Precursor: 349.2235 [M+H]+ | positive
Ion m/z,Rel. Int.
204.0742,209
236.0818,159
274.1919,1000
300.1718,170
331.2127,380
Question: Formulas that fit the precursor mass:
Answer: C18H28N4O3 (+0.2 ppm), C13H29ClN8O (+2.7 ppm), C15H29FN4O4 (-3.0 ppm); 11 CHNOPSFCl formulas within 5 ppm
Question: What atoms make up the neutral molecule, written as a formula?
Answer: C18H28N4O3
Question: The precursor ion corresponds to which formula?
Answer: C18H29N4O3+
Question: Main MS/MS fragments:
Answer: 331.2127 C18H27N4O2+; 300.1718 C17H22N3O2+; 274.1919 C16H24N3O+
Question: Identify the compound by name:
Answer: N-{[1-(2-hydroxy-2-phenylethyl)piperidin-4-yl]methyl}-2-[(methylcarbamoyl)amino]acetamide
Question: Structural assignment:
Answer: CNC(=O)NCC(=O)NCC1CCN(CC(O)c2ccccc2)CC1
Question: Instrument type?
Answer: Orbitrap ID-X
Question: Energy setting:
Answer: 30% (normalized)
